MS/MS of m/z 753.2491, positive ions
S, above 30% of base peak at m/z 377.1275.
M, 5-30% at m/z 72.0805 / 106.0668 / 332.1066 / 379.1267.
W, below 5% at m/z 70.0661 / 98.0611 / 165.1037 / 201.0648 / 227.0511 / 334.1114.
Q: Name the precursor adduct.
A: [2M+H]+
Q: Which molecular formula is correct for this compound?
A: C17H20N4O4S
Q: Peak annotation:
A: 377.1275 C17H21N4O4S+; 332.1066 C16H18N3O3S+; 106.0668 C7H8N+; 72.0805 C4H10N+; 70.0661 C4H8N+
Q: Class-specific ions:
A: 70.0661 = pyrrolinium (proline/pyrrolidine immonium)
Q: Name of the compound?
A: 2-{4-[5-(pyrrolidine-1-carbonyl)-1H-pyrrole-3-sulfonamido]phenyl}acetamide
Q: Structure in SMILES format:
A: NC(=O)Cc1ccc(NS(=O)(=O)c2c[nH]c(C(=O)N3CCCC3)c2)cc1
Q: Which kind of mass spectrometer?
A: Bruker timsTOF Pro 2
Q: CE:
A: stepped 20/40/60 eV
Q: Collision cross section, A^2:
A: 259.0
